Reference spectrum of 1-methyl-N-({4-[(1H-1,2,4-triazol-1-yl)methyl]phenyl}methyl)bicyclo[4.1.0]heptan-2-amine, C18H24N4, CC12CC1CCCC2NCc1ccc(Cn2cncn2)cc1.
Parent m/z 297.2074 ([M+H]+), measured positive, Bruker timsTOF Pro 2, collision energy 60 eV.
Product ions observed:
strong (>30%): 67.054 77.039 79.054 81.070 91.054 93.070
medium (5-30%): 65.039 80.062 90.034 103.054 107.087 109.101 117.045 118.065 120.080 144.056 145.076
weak (<5%): 80.048 119.073 128.051
